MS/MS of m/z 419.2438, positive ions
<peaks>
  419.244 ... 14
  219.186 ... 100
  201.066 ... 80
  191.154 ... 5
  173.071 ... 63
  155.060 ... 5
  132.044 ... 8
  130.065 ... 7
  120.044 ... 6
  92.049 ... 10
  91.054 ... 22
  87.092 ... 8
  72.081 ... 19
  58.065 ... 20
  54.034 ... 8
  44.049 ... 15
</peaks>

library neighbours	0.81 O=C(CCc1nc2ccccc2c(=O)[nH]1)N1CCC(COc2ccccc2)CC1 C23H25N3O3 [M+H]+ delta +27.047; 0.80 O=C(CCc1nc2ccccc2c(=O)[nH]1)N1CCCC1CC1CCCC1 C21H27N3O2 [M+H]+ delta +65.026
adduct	[M+H]+
candidate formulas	C21H35FO7 (-0.4 ppm), C25H30N4O2 (-0.8 ppm), C16H36ClFN4O5 (+1.7 ppm), C19H36Cl2N6 (-3.2 ppm); 40 CHNOPSFCl formulas within 5 ppm
formula	C25H30N4O2
diagnostic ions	91.054 = benzyl/tropylium
groups	amide; tertiary amine; benzene ring; pyrimidine
smiles	N1(C(=O)CCc2nc3ccccc3c(=O)[nH]2)CCCN(CCCc2ccccc2)CC1
instrument	Orbitrap ID-X, MSn scans merged into one pseudo-MS2
collision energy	NCE 20/30/40/60 merged
